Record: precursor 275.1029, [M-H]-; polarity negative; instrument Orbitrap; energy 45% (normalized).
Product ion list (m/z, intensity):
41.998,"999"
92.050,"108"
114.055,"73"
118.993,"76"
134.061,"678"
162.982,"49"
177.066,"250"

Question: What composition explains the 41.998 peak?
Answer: CNO-
Question: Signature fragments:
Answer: 41.998 = cyanate
Question: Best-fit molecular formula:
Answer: C14H16N2O4
Question: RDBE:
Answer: 8
Question: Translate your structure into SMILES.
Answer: CC(=O)Nc1ccc(C(=O)NCC2(C(=O)O)CC2)cc1
